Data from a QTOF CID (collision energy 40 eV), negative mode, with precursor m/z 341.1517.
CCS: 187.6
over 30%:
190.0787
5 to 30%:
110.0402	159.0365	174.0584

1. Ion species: [M-H]-
2. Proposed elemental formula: C17H19FN6O
3. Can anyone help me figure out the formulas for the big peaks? 190.0787 C10H9FN3-, 174.0584 C10H7FN2-, 159.0365 C9H4FN2-
4. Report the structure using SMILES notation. Cc1cc(NC(=O)NCCc2ccnn2C)nn1-c1cccc(F)c1
5. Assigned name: 3-[1-(3-fluorophenyl)-5-methyl-1H-pyrazol-3-yl]-1-[2-(1-methyl-1H-pyrazol-5-yl)ethyl]urea
